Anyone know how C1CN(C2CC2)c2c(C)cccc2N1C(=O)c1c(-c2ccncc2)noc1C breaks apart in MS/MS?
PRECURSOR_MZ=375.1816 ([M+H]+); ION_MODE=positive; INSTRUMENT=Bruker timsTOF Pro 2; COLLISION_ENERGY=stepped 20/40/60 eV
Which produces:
145.0405 0.31
146.0851 0.03
159.0933 0.12
173.1084 0.16
187.0513 0.09
187.1239 0.04
188.1317 0.05
375.1836 1.00
CCS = 193.6
